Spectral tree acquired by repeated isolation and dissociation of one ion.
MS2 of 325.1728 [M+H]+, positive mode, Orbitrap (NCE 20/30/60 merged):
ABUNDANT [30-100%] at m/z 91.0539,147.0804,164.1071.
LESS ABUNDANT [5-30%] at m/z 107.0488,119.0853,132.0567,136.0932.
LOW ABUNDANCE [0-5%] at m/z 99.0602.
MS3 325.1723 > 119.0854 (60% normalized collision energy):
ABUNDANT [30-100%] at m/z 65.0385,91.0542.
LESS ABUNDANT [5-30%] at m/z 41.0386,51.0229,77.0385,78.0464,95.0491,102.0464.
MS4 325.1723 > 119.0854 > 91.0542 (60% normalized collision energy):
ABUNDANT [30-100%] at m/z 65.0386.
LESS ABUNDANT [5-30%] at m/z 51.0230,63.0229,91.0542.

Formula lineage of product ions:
C17H23F2N2O2+ -(C8H12F2N2O2)-> C9H11+ -(C2H4)-> C7H7+
FORMULA: C17H22F2N2O2
SMILES: c1ccc2c(c1)C(CNC(=O)NC1CCC(F)(F)CC1)CCO2
